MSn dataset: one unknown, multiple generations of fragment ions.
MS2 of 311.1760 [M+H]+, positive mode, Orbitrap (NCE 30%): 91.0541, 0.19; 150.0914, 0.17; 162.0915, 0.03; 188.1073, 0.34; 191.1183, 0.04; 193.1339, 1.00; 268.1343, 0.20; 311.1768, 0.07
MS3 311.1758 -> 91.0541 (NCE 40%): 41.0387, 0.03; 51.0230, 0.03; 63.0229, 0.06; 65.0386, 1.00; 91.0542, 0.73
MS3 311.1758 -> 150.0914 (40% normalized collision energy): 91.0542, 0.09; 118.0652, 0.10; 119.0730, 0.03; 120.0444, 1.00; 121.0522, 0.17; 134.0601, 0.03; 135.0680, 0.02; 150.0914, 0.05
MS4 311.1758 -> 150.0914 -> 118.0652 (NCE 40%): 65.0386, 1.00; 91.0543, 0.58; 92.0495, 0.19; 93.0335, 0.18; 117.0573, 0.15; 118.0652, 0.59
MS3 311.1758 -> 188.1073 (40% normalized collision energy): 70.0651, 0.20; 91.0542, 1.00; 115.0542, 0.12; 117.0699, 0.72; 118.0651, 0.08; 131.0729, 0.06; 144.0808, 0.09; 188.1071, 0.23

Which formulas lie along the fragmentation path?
C19H23N2O2+ -(C12H16N2O2)-> C7H7+
C19H23N2O2+ -(C10H11NO)-> C9H12NO+ -(CH4O)-> C8H8N+
C19H23N2O2+ -(C7H9NO)-> C12H14NO+
{"formula": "C19H22N2O2", "smiles": "COc1ccccc1N1CCN(C(=O)Cc2ccccc2)CC1", "name": "PTGR2-IN-1"}
